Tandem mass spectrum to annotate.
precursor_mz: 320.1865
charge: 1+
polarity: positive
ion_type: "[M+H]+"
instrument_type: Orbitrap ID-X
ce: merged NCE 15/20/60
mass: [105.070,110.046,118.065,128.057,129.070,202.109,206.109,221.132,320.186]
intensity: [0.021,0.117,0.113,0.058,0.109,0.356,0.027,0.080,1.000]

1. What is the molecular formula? C19H21N5
2. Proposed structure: Cc1ccc(C2CC(c3cccc(C)c3)n3nc(N)nc3N2)cc1
